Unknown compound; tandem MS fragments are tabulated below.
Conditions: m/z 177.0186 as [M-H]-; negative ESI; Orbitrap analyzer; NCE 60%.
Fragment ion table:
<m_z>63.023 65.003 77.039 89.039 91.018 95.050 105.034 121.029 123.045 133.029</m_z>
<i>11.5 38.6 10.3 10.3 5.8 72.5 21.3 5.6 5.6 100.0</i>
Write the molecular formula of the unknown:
C9H6O4
Enter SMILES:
O=C(O)c1coc2cccc(O)c12
